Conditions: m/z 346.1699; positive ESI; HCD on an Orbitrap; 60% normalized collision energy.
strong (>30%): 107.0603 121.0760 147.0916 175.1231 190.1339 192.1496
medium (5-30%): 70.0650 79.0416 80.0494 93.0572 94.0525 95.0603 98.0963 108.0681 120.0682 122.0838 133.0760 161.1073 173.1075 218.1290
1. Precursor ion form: [M+H]+
2. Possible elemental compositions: C18H29Cl2NO (0.0 ppm), C17H23N5OS (+0.8 ppm), C12H27NO10 (-2.5 ppm), C16H27NO5S (+4.7 ppm); 24 CHNOPSFCl formulas within 5 ppm
3. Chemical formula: C17H23N5OS
4. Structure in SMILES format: CCCc1nnsc1C(=O)NCC1CCN(c2ccncc2)CC1
